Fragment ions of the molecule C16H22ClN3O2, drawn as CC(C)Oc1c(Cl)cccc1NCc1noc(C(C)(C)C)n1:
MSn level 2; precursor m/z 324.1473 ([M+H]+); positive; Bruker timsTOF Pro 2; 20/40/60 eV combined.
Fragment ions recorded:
S 30-100% | 156.022 [C7H7ClNO+]
M 5-30% | 93.034 [C6H5O+], 94.042, 129.011 [C6H6ClO+], 162.067, 198.067, 246.124 [C13H16N3O2+], 247.132 [C13H17N3O2+], 282.101 [C13H17ClN3O2+]
W 0-5% | 93.058, 121.050, 128.027 [C6H7ClN+], 181.017, 265.098
